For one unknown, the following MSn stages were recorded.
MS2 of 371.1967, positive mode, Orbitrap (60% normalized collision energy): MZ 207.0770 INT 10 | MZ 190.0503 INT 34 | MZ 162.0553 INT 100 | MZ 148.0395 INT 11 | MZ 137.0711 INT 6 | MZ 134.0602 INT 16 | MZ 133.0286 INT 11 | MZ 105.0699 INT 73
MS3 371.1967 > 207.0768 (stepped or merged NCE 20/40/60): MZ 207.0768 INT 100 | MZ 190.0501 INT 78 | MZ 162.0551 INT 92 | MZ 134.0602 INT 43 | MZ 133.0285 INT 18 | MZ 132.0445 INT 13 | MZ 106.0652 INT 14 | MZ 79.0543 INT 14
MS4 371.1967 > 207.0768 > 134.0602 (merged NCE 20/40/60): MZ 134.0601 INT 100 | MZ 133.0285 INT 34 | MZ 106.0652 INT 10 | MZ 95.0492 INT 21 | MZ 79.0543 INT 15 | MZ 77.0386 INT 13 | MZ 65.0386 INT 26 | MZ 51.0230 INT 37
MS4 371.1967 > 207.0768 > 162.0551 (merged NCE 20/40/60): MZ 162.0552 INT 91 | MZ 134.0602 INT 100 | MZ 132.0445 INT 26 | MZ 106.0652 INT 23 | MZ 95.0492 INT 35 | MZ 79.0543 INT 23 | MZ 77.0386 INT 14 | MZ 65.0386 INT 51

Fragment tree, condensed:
C21H27N2O4+ -(C11H16O)-> C10H11N2O3+ -(C2H3NO2)-> C8H8NO+
C21H27N2O4+ -(C11H16O)-> C10H11N2O3+ -(CH3NO)-> C9H8NO2+
Q: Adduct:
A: [M+H]+
Q: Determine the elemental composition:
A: C21H26N2O4
Q: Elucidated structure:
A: Cc1ccccc1CC(C)(C)NCC(O)c1ccc(O)c2c1OCC(=O)N2
